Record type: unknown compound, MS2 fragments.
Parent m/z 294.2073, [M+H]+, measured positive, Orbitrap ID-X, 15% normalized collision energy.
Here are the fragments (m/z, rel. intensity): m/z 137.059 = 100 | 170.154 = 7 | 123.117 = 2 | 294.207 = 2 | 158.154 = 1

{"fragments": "170.154 C10H20NO+, 137.059 C8H9O2+", "formula": "C17H27NO3", "class": "Benzenoids > Phenols", "smiles": "COc1cc(CNC(=O)CCCCCC(C)C)ccc1O", "name": "Nordihydrocapsaicin"}
